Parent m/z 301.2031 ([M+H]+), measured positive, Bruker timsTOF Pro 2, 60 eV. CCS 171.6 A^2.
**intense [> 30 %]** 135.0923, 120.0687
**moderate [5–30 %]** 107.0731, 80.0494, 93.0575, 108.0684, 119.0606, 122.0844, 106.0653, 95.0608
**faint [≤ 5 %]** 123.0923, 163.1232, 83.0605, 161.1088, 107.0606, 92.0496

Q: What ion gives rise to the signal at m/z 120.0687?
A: C7H8N2+
Q: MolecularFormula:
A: C17H24N4O
Q: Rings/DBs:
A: 8
Q: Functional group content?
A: aniline nitrogen, pyridine, pyrazole
Q: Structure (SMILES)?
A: CCc1cc(NCC2CCCOC2c2ccnn2C)ccn1
Q: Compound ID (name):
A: 2-ethyl-N-{[(2R,3S)-2-(1-methyl-1H-pyrazol-5-yl)oxan-3-yl]methyl}pyridin-4-amine
